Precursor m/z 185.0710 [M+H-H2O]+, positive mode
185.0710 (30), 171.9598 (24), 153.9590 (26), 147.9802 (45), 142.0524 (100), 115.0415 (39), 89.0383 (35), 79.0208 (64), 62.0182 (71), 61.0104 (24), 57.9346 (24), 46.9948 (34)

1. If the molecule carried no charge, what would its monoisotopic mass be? 202.0742
2. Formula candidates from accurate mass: C11H10N2O2 (+0.3 ppm), C8H14ClF3 (+3.3 ppm), C6H13F3N2S (-4.3 ppm), C6H11ClN6 (+4.5 ppm)
3. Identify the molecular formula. C11H10N2O2
4. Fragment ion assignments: 142.0524 C9H6N2+
5. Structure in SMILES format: Cc1cc(C(=O)O)nn1-c1ccccc1
6. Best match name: 5-methyl-1-phenyl-1H-pyrazole-3-carboxylic acid
7. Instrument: Orbitrap ID-X, MSn scans merged into one pseudo-MS2
8. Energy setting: stepped or merged NCE 20/40/45/60
